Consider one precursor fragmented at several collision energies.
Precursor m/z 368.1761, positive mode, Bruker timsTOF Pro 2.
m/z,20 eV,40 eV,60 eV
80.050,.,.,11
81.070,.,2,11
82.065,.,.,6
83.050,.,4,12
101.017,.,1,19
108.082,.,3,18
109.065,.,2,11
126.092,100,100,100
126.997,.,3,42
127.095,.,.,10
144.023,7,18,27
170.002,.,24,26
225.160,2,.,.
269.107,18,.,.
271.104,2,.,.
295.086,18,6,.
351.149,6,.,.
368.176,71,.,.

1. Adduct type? [M+H]+
2. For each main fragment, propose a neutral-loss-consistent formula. 295.086 C12H15N4O3S+, 269.107 C11H17N4O2S+, 170.002 C5H4N3O2S+, 144.023 C4H6N3OS+, 126.997 C4H3N2OS+, 126.092 C7H12NO+, 109.065 C7H9O+, 108.082 C7H10N+
3. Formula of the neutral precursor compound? C16H25N5O3S
4. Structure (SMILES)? CC(C)CNC(=O)N1CCCC(CC(=O)Nc2ncc(C(N)=O)s2)C1
